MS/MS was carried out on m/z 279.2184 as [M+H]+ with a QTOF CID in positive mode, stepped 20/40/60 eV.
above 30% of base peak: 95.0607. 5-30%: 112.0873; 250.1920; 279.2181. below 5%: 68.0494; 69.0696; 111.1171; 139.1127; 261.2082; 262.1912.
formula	C15H26N4O
smiles	Cn1cnc(CNC(=O)C(CN)C2CCCCCC2)c1
